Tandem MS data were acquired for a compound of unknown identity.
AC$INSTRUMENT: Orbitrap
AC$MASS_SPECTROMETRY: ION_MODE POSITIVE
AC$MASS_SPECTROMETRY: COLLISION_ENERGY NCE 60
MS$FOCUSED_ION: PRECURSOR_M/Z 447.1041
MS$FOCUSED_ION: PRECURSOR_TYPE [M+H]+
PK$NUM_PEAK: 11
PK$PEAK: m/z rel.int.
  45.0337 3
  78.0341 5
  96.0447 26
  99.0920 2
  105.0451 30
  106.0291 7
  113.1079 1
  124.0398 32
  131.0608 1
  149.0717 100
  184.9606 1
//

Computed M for [M+H]+: 447.1041 - 1.0073 = 446.0968
Elemental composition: C20H23BrN4O3, +3.3 ppm, RDBE 11.
Identify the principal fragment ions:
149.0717 C8H9N2O+, loss of C12H15BrN2O2
124.0398 C6H6NO2+, loss of C14H18BrN3O
106.0291 C6H4NO+, loss of C14H20BrN3O2
105.0451 C6H5N2+, loss of C14H19BrN2O3
96.0447 C5H6NO+, loss of C15H18BrN3O2
What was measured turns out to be O=C(NCCN1CCN(C(=O)COc2ccc(Br)cc2)CC1)c1ccccn1, i.e. C20H23BrN4O3.
